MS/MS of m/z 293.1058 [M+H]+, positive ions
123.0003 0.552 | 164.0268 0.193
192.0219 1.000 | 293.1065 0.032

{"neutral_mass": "292.0979", "formula": "C15H17ClN2O2", "groups": "amide, benzene ring, indole, aryl chloride", "smiles": "Cn1c(C(=O)NC2CCOCC2)c(Cl)c2ccccc21", "name": "3-chloro-1-methyl-N-(oxan-4-yl)-1H-indole-2-carboxamide", "instrument": "Bruker timsTOF Pro 2", "collision_energy": "stepped 20/40/60 eV", "ccs": "164.7"}
